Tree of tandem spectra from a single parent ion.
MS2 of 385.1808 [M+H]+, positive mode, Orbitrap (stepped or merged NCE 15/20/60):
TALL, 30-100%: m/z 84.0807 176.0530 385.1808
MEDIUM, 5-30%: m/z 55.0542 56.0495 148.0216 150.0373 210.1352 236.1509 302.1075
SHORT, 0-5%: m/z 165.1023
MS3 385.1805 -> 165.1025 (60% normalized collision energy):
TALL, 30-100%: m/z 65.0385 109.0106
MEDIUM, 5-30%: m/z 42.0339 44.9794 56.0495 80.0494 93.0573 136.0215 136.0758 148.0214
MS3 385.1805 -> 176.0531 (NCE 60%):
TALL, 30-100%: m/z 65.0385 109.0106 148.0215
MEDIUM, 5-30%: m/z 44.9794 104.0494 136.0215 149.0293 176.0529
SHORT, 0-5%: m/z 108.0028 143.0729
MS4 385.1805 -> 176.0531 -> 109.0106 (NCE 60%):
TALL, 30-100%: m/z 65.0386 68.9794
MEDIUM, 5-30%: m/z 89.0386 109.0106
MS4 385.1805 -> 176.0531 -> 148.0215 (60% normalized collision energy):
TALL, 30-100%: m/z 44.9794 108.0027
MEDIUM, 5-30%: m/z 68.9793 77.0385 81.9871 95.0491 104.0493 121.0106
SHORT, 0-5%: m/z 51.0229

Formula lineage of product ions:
C19H25N6OS+ -(C9H15N5O)-> C10H10NS+ -(C2H4)-> C8H6NS+
Molecular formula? C19H24N6OS. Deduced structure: Cc1c(C(=O)NC(C)Cc2nc3ccccc3s2)nnn1C1CCNCC1.
